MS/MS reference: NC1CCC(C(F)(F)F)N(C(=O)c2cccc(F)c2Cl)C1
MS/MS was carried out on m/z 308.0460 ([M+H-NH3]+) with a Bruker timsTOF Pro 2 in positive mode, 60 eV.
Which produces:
strong (>30%): 128.990
medium (5-30%): 108.984 156.986 74.015
weak (<5%): 94.023 93.014
